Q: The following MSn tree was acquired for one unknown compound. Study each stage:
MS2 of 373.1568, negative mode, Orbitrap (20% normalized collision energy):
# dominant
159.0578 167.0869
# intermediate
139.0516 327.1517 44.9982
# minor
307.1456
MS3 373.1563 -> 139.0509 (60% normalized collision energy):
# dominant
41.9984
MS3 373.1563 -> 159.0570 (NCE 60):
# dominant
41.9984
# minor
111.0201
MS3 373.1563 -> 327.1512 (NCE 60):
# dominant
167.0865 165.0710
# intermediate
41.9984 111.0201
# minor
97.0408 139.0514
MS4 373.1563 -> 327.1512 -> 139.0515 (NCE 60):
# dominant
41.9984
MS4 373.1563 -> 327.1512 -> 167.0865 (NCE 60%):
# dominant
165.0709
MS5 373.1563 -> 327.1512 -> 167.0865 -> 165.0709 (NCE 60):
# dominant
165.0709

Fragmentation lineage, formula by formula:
C20H22FN2O4- -(C14H15FO2)-> C6H7N2O2-
C20H22FN2O4- -(C14H14O2)-> C6H8FN2O2-
C20H22FN2O4- -(CH2O2)-> C19H20FN2O2- -(C13H13F)-> C6H7N2O2-
C20H22FN2O4- -(CH2O2)-> C19H20FN2O2- -(C6H9FN2O2)-> C13H11- -(H2)-> C13H9-
{"adduct": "[M+HCOO]-", "formula": "C19H21FN2O2", "smiles": "c1ccc(C(C(=O)NC(C)C(=O)NCCF)c2ccccc2)cc1"}
